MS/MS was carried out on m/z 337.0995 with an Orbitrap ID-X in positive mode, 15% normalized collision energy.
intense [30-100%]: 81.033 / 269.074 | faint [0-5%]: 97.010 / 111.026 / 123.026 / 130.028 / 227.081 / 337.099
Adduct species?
[M+H]+
Calc. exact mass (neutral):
336.0932
Based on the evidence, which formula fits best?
C19H16N2O2S
Structure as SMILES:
c1ccc(CN(CCc2cccs2)C(=O)c2cccc(C#N)c2)o1
